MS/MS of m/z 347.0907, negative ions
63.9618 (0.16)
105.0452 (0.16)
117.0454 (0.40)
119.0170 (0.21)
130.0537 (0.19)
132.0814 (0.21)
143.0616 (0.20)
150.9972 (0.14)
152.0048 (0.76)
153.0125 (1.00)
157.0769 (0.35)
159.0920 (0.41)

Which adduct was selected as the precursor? [M-H]-. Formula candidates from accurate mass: C14H21FN2O3S2 (+0.6 ppm), C13H17FN2O8 (+3.1 ppm), C13H18ClFN4O4 (-6.0 ppm); 107 CHNOPSFCl formulas within 10 ppm. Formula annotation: C14H21FN2O3S2. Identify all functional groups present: aniline nitrogen, sulfonamide, benzene ring. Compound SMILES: O=S(=O)(CCCCF)Nc1ccc(N=S2(=O)CCCC2)cc1. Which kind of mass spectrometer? Bruker timsTOF Pro 2. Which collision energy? 60 eV. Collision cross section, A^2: 196.6.
